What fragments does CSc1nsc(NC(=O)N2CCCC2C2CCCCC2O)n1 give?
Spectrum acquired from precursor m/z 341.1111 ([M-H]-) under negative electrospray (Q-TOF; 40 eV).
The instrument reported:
Tall (> 30 %): [236.141]
Medium (5–30 %): [97.982 [C2N3S-]	145.985 [C3H4N3S2-]	218.130	341.110 [C14H21N4O2S2-]]
Short (≤ 5 %): [166.123 [C10H16NO-]	323.101 [C14H19N4OS2-]]
